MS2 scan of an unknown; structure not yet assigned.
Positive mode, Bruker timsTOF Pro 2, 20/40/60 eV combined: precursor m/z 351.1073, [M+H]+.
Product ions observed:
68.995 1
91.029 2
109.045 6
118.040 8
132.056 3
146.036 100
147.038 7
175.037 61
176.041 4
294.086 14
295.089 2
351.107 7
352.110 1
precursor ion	C16H14F3N4O2+
fragments	175.037 C8H6F3O+; 118.040 C6H4N3+
formula	C16H13F3N4O2
rdbe	11
groups	amide; benzene ring; pyrazole; pyrimidine; trifluoromethyl
smiles	c1cc(OC(F)(F)F)ccc1CN(C)C(=O)c1cnn2cccnc12
name	N-methyl-N-{[4-(trifluoromethoxy)phenyl]methyl}pyrazolo[1,5-a]pyrimidine-3-carboxamide
